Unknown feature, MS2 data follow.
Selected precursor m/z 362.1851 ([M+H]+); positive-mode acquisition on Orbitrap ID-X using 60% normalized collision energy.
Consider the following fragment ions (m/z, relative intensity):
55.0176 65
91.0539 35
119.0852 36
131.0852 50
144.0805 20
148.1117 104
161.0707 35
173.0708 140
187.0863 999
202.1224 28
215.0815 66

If [M+H]+ is correct, the neutral compound is 362.1851 - 1.0073 = 361.1778 Da.
My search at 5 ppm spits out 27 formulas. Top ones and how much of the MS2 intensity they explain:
C17H23F4N3O +0.3 ppm, 24%
C15H20FN9O +0.9 ppm, 96%
C17H24ClN7 -1.0 ppm, 89%
C22H23N3O2 -3.3 ppm, 100%
C13H25FN7O2P -3.6 ppm, 37%
Consensus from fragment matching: C22H23N3O2 (-3.3 ppm error, RDBE 13).
How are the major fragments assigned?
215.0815 C12H11N2O2+, loss of C10H13N
187.0863 C11H11N2O+, loss of C11H13NO
173.0708 C10H9N2O+, loss of C12H15NO
161.0707 C9H9N2O+, loss of C13H15NO
148.1117 C10H14N+, loss of C12H10N2O2
131.0852 C10H11+, loss of C12H13N3O2
119.0852 C9H11+, loss of C13H13N3O2
91.0539 C7H7+, loss of C15H17N3O2; benzyl/tropylium
55.0176 C3H3O+, loss of C19H21N3O
With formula C22H23N3O2, the structure that explains the spectrum is C1C(C)c2ccccc2CN1C(=O)CCCc1nc2ccccc2c(=O)[nH]1.
